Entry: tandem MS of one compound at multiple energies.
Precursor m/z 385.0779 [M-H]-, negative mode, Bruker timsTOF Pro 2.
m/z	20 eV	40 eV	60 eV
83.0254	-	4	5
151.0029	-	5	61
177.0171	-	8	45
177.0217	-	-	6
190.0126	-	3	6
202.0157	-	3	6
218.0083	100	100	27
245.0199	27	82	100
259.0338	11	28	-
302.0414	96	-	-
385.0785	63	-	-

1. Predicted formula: C18H15FN4O3S
2. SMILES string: c1(-c2ccc(F)cc2)csc2ncnc(OCC(=O)NC(=O)NCC=C)c12
